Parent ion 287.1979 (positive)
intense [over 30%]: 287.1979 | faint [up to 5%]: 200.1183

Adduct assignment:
[M+H]+
Formulas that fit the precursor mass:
C15H22N6 (+0.1 ppm), C17H25F3 (-0.7 ppm), C12H23FN6O (-3.9 ppm), C14H26F4O (-4.7 ppm), C14H26N2O4 (+4.8 ppm)
What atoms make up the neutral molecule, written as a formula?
C15H22N6
Substructures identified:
aniline nitrogen, benzene ring
Any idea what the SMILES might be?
CCNc1nc(NCC)nc(Nc2cc(C)cc(C)c2)n1
MS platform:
Orbitrap ID-X
CE:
NCE 20%
